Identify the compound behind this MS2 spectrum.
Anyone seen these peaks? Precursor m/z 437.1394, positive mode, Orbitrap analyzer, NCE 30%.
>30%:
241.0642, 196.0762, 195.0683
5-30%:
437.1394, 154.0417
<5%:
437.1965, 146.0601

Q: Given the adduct [M+H]+, what is the neutral mass? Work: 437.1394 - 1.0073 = 436.1321 Da.
Mass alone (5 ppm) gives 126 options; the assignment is C20H25ClN4O3S, error -3.4 ppm, RDBE 10.
Top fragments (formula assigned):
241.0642 C10H13N2O3S+, loss of C10H13ClN2
195.0683 C10H12ClN2+, loss of C10H14N2O3S
154.0417 C8H9ClN+, loss of C12H17N3O3S
146.0601 C9H8NO+, loss of C11H18ClN3O2S
Substructures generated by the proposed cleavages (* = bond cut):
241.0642 *S(=O)(=O)c1cc2n(c1)CCCN(CC)C2=O
195.0683 *N1CCN(c2ccc(Cl)cc2)CC1
It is 8-{[4-(4-CHLOROPHENYL)PIPERAZIN-1-YL]SULFONYL}-2-ETHYL-1H,2H,3H,4H,5H-PYRROLO[1,2-A][1,4]DIAZEPIN-1-ONE, C20H25ClN4O3S; SMILES string CCN1CCCn2cc(S(=O)(=O)N3CCN(c4ccc(Cl)cc4)CC3)cc2C1=O.
